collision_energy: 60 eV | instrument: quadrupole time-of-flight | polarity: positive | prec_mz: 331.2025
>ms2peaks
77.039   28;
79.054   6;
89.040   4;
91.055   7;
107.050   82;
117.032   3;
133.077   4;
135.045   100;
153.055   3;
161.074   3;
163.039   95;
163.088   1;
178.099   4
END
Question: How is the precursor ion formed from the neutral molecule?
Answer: [M+H]+
Question: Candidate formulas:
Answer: C17H31O4P (-2.3 ppm), C19H26N2O3 (+2.7 ppm), C24H26O (-9.5 ppm); 25 CHNOPSFCl formulas within 10 ppm
Question: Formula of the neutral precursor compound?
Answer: C19H26N2O3
Question: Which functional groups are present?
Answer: carboxylic acid; amide; tertiary amine; benzene ring; pyrrolidine
Question: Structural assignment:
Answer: Cc1cc(C(=O)O)ccc1C(=O)NC1CCN(C2CCCCC2)C1
